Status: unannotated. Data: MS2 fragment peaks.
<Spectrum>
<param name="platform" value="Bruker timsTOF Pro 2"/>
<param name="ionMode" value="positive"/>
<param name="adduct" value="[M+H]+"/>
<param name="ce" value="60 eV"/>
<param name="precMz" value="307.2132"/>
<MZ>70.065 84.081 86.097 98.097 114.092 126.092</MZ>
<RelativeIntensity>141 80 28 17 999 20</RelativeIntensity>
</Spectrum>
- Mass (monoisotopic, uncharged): 306.2056
- What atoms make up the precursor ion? C16H27N4O2+
- Major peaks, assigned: 114.092 C6H12NO+; 84.081 C5H10N+; 70.065 C4H8N+
- What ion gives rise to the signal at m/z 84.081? C5H10N+
- Neutral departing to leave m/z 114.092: C10H15N3O
- Marker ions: 84.081 = tetrahydropyridinium (piperidine type)
- Write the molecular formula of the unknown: C16H26N4O2
- RDB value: 6
- Annotated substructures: amide, tertiary amine, piperidine, morpholine, pyrazole
- Give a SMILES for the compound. CC(C(=O)N1CCCCC1Cn1cccn1)N1CCOCC1
